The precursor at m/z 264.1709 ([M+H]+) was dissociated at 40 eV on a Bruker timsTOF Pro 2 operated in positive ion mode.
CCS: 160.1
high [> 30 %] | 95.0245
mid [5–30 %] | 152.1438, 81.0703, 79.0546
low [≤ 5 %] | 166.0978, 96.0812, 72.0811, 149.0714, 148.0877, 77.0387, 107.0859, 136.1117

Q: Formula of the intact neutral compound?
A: C14H21N3O2
Q: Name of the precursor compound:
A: 7,7-dimethyl-9-(1H-pyrazole-3-carbonyl)-6-oxa-9-azaspiro[4.5]decane
Q: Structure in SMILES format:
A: CC1(C)CN(C(=O)c2cc[nH]n2)CC2(CCCC2)O1
